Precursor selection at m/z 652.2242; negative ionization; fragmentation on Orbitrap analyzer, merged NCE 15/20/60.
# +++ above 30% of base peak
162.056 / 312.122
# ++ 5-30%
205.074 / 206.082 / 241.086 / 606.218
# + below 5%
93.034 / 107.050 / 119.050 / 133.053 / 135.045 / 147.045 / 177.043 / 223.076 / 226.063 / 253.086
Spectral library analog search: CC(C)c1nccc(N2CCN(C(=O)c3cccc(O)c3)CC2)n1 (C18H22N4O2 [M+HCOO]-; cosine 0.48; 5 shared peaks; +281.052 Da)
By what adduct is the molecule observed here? [M+HCOO]-
So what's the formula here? C29H37NO13
Main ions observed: 241.086 C15H13O3-, 206.082 C11H12NO3-, 162.056 C9H8NO2-
Molecule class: Benzylisoquinolines
Connectivity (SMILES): CC(=O)N1CCc2ccc(O)c(OC3OC(COC4OCC(O)(CO)C4O)C(O)C(O)C3O)c2C1Cc1ccc(O)cc1
